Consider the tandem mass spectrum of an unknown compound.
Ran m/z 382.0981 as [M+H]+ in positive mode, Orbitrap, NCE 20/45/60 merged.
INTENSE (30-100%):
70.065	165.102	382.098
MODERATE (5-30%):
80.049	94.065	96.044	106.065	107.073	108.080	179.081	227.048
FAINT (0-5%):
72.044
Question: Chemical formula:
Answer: C17H20ClN3O3S
Question: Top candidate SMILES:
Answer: C1CN(C)C(=O)c2cc(S(=O)(=O)NCCc3ccc(Cl)cc3)cn2C1
Question: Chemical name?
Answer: N-[2-(4-CHLOROPHENYL)ETHYL]-2-METHYL-1-OXO-1H,2H,3H,4H,5H-PYRROLO[1,2-A][1,4]DIAZEPINE-8-SULFONAMIDE
